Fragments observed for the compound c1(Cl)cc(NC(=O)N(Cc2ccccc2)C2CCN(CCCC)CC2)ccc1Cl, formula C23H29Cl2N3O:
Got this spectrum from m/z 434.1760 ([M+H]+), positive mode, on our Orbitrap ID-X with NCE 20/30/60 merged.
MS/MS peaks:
44.0495;3 / 55.0542;6 / 56.0494;2 / 69.0697;2 / 70.0650;4 / 84.0807;7 / 86.0963;4 / 91.0541;9 / 98.0963;45 / 140.1433;100 / 247.2171;70 / 434.1762;4
